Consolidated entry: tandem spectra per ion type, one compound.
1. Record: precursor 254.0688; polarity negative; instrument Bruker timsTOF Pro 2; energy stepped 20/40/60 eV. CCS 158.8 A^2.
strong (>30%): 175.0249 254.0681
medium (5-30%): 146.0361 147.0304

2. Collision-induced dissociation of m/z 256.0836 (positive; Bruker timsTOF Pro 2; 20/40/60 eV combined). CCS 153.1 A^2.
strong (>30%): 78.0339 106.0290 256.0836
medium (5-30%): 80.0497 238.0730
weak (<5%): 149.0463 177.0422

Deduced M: 255.0761 from 254.0688 as [M-H]-; 255.0763 from 256.0836 as [M+H]+.
- Composition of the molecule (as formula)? C12H9N5O2
- Major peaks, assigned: from the [M-H]- precursor, 175.0249 C7H3N4O2-; 147.0304 C6H3N4O-
- Please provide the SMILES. O=C(Nc1nnc(-c2ccco2)[nH]1)c1ccccn1
